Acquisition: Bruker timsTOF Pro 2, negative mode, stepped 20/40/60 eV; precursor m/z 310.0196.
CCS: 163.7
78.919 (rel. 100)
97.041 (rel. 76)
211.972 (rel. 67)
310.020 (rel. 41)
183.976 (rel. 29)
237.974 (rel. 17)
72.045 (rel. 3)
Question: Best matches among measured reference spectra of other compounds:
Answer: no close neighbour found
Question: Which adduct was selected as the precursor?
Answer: [M-H]-
Question: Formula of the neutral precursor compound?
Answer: C12H14BrN3O2
Question: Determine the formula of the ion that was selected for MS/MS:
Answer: C12H13BrN3O2-
Question: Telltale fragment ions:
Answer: 78.919 = bromide
Question: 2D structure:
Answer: CCc1nnc(CNc2cc(Br)ccc2CO)o1
